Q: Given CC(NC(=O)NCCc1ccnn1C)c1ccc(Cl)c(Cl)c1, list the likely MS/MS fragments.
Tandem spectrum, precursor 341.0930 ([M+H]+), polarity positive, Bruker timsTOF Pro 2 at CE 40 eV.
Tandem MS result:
[172.9924=0.53[C8H7Cl2+] 152.0825=0.09[C7H10N3O+] 137.0157=0.20[C8H6Cl+] 126.1030=0.08[C6H12N3+] 109.0767=1.00[C6H9N2+] 102.0464=0.05[C8H6+] 97.0766=0.10[C5H9N2+]]
